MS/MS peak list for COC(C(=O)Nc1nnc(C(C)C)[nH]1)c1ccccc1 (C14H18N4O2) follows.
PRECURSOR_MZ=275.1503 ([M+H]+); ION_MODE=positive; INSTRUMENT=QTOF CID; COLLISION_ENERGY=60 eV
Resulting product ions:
**large, >30%** 199.099
**medium, 5-30%** 77.039	90.046	95.036	104.050	117.057	121.052	137.083
Collision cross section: 169.0
